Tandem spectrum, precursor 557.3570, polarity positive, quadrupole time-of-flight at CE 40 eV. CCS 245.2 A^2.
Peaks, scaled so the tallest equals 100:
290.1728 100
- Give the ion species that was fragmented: [2M+Na]+
- Monoisotopic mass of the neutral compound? 267.1834
- What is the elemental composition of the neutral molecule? C15H25NO3
- What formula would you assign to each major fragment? 290.1728 C15H25NNaO3+
